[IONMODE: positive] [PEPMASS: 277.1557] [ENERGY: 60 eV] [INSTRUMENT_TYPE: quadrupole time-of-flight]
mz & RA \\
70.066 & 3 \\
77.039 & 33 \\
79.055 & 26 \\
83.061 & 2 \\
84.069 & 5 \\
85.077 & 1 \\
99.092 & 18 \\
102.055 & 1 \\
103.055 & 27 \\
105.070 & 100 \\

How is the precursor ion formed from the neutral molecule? [M+H]+. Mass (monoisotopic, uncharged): 276.1474. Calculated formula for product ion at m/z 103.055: C8H7+. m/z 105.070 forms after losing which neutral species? C7H12N2O3. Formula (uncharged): C15H20N2O3. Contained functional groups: carboxylic acid; amide; tertiary amine; benzene ring; piperazine. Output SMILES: C1CN(CC(=O)O)CCN1C(=O)Cc1ccccc1C. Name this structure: 2-{4-[2-(2-methylphenyl)acetyl]piperazin-1-yl}acetic acid.
